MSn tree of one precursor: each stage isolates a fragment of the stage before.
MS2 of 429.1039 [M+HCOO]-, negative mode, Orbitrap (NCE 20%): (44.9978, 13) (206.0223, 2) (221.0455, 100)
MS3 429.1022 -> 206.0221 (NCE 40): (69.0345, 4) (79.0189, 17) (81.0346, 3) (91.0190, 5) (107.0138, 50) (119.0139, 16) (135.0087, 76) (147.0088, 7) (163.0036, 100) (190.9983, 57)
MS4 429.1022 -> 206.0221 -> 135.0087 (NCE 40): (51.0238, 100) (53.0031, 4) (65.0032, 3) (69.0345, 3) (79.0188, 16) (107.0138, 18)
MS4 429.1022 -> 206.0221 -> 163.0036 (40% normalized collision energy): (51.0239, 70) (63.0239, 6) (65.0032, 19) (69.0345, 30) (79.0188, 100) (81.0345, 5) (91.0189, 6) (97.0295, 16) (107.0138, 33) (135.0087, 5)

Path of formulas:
C18H21O12- -(C8H15O7)-> C10H6O5- -(C2H3O)-> C8H3O4-
Question: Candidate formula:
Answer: C17H20O10
Question: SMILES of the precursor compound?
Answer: COc1cc2ccc(=O)oc2c(OC)c1OC1OC(CO)C(O)C(O)C1O
Question: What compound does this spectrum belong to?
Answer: Calycanthoside
Question: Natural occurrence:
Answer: Eleutherococcus senticosus, Salsola laricifolia, Artemisia minor
